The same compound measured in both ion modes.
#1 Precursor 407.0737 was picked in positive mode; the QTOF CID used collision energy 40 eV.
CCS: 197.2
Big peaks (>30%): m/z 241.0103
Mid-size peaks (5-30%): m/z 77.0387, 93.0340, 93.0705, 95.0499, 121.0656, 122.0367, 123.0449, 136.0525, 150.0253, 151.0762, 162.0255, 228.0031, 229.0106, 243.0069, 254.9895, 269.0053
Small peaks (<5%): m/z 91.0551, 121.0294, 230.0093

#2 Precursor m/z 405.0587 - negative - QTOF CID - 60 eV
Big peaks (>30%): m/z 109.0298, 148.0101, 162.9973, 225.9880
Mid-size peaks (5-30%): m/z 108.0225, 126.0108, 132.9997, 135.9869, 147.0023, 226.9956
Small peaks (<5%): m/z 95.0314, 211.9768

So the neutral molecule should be 406.0664 from 407.0737 as [M+H]+, 406.0660 from 405.0587 as [M-H]-.
formula	C18H18N2O5S2
fragments	from the [M+H]+ precursor, 162.0255 C8H6N2S+; 151.0762 C9H11O2+; 123.0449 C7H7O2+; 121.0656 C8H9O+; 95.0499 C6H7O+
smiles	O(CC)c1ccccc1OCC(=O)Nc1nc2ccc(S(C)(=O)=O)cc2s1
